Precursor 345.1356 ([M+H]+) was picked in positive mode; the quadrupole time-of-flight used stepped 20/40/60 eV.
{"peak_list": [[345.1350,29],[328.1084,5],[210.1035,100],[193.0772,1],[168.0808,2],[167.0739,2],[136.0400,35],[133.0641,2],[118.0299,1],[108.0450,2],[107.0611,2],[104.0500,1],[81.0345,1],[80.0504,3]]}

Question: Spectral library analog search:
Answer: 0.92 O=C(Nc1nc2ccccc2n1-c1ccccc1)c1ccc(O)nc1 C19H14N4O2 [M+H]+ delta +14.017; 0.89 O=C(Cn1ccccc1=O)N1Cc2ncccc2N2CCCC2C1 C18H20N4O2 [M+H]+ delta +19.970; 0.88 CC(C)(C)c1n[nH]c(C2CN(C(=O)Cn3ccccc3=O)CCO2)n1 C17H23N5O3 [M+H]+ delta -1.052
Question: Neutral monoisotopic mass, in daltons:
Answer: 344.1273
Question: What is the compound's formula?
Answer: C20H16N4O2
Question: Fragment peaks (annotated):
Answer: 328.1084 C20H14N3O2+, 210.1035 C13H12N3+, 136.0400 C7H6NO2+
Question: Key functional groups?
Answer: amide, benzene ring, pyridine, imidazole
Question: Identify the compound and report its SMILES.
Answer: Cc1cc(=O)[nH]cc1C(=O)Nc1nc2ccccc2n1-c1ccccc1
